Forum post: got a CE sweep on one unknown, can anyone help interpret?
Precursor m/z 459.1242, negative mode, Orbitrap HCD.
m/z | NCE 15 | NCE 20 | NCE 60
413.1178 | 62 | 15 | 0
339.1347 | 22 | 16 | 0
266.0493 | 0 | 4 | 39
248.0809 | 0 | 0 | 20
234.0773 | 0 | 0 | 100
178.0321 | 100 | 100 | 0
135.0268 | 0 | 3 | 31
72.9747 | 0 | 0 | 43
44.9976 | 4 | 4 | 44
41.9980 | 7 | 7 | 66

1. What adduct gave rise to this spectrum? [M+HCOO]-
2. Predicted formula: C22H18N6OS
3. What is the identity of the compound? N-BENZYL-2-[(9-PHENYLPYRAZOLO[1,5-A][1,2,4]TRIAZOLO[3,4-C]PYRAZIN-3-YL)SULFANYL]ACETAMIDE
4. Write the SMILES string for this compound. O=C(CSc1nnc2c3cc(-c4ccccc4)nn3ccn12)NCc1ccccc1
